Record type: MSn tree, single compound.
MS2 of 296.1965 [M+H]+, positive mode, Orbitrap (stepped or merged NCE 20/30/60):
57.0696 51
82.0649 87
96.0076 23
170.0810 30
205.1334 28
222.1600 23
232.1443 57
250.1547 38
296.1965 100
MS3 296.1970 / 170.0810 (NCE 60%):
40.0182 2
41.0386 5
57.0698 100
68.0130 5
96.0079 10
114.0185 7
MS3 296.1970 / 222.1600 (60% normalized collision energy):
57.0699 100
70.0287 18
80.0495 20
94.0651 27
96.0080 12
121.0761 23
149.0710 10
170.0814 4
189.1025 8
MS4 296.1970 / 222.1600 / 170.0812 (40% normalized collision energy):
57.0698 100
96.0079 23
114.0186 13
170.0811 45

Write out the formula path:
C15H26N3O3+, minus C3H6O2 gives C12H20N3O+
Question: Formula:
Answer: C15H25N3O3
Question: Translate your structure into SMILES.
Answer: C(N)C1CN(C(=O)c2coc(C(C)(C)C)n2)CC1OCC
